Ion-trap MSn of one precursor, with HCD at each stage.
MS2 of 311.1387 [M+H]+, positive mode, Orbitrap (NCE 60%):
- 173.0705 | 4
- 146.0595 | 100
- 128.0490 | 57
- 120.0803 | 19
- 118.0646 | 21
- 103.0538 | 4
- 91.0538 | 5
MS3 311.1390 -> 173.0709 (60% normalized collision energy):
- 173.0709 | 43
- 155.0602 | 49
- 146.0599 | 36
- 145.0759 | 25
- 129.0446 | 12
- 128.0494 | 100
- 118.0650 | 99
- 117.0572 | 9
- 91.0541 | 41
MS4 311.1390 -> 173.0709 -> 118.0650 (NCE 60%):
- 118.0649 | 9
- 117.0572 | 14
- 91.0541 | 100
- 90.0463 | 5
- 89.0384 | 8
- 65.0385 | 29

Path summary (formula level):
C18H19N2O3+ -(C8H10O2)-> C10H9N2O+ -(C2HNO)-> C8H8N+
Q: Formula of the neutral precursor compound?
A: C18H18N2O3
Q: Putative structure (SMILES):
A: O=C(O)C(Cc1ccccc1)NC(=O)N1CCc2ccccc21
Q: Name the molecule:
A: N-(2,3-dihydro-1H-indol-1-ylcarbonyl)-L-phenylalanine
